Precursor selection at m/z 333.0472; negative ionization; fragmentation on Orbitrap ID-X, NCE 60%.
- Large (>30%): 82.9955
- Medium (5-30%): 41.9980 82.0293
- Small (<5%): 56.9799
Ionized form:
[M-H]-
Empirical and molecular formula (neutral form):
C16H15ClN2O2S
For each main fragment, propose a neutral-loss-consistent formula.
82.9955 C4H3S-, 82.0293 C4H4NO-, 41.9980 CNO-
Resolved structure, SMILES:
O=C(NCC1CC(=O)N(c2ccc(Cl)cc2)C1)c1cccs1
